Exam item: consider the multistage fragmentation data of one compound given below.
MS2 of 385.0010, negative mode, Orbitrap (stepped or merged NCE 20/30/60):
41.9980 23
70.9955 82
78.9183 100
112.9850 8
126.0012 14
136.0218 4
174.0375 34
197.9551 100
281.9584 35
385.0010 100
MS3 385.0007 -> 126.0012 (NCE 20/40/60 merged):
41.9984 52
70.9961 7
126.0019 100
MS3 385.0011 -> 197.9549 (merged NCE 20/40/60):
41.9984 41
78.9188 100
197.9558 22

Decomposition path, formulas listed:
C18H14BrN2OS- -(C11H9NS)-> C7H5BrNO-
{"adduct": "[M-H]-", "formula": "C18H15BrN2OS", "smiles": "Cc1nc(-c2ccccc2)sc1CNC(=O)c1cccc(Br)c1"}
